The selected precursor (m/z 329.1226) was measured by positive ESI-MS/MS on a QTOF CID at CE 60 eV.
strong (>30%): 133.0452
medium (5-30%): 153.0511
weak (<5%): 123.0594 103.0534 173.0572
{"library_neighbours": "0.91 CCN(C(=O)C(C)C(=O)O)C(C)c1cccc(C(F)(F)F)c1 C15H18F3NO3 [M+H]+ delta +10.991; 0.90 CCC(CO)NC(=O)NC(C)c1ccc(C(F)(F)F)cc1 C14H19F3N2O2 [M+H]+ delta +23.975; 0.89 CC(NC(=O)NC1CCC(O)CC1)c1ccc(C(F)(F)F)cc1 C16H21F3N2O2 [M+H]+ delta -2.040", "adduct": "[M+H]+", "candidate_formulas": "C17H17FN4S (-1.4 ppm), C14H15F3N4O2 (+1.9 ppm), C9H13F5N8 (-9.2 ppm); 60 CHNOPSFCl formulas within 10 ppm", "formula": "C14H15F3N4O2", "fragments": "153.0511 C9H7F2+, 133.0452 C9H6F+", "groups": "urea, benzene ring, trifluoromethyl", "name": "3-[(5-methyl-1,2,4-oxadiazol-3-yl)methyl]-1-{[2-(2,2,2-trifluoroethyl)phenyl]methyl}urea", "smiles": "Cc1nc(CNC(=O)NCc2ccccc2CC(F)(F)F)no1"}
